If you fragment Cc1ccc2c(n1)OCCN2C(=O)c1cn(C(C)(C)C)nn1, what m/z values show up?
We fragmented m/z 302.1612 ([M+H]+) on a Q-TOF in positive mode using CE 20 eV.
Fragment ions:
302.162|100  246.099|61  151.087|24  218.093|12  190.098|6  191.082|4  149.072|3  135.056|3  163.087|2  96.020|2
CCS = 175.2
